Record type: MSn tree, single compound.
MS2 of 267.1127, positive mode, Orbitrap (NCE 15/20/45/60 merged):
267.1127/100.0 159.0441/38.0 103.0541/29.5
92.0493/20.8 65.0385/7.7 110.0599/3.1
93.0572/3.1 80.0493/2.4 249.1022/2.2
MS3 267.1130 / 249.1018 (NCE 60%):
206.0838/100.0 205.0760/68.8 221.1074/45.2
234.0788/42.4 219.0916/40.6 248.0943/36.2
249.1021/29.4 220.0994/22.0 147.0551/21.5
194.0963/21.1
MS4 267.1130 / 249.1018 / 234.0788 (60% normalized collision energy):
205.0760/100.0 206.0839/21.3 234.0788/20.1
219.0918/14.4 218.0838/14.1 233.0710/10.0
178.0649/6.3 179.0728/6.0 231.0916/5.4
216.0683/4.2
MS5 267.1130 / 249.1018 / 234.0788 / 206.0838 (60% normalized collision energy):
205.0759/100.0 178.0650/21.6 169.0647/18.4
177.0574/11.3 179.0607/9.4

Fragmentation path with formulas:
C16H15N2O2+, minus H2O gives C16H13N2O+, minus CH3 gives C15H10N2O+, minus CO gives C14H10N2+
adduct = [M+H]+
formula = C16H14N2O2
smiles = C(NC(=O)c1cc2cccc(C)c2o1)c1cccnc1
